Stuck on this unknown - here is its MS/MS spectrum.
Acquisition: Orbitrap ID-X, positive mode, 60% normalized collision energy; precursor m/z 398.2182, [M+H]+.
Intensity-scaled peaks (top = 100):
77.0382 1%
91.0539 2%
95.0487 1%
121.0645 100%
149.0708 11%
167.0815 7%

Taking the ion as [M+H]+, the neutral mass is 398.2182 - 1.0073 = 397.2109 Da.
The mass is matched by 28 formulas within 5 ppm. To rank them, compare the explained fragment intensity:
C16H28ClN9O +1.0 ppm, 100%
C21H27N5O3 -1.2 ppm, 100%
C15H28N9O2P +1.4 ppm, 100%
C18H28FN5O4 -4.1 ppm, 100%
C19H26F3N5O +5.0 ppm, 94%
Result: C21H27N5O3 (-1.2 ppm, RDBE 11). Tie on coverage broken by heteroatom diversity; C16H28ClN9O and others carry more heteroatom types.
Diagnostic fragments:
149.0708 C8H9N2O+, loss of C13H19N3O2
121.0645 C8H9O+, loss of C13H19N5O2; methoxybenzyl
Substructures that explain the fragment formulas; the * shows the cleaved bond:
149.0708 *C(=O)c1cc2n(n1)CCCC2
121.0645 *Cc1ccc(OC)cc1
The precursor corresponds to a C21H27N5O3 species with structure N1(C(=O)c2cc3n(n2)CCCC3)CCN(C(=O)NCc2ccc(OC)cc2)CC1.
